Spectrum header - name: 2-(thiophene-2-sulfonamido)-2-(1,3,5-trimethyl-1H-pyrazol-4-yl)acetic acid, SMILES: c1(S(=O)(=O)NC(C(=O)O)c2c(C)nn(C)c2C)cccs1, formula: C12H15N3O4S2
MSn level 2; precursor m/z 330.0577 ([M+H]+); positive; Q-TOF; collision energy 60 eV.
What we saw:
82.0661 / 0.170 | 97.0766 / 0.194 | 107.0611 / 0.214 | 111.0923 / 1.000 | 121.0766 / 0.145 | 124.0876 / 0.223 | 138.1033 / 0.214 | 139.0873 / 0.163
CCS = 170.9
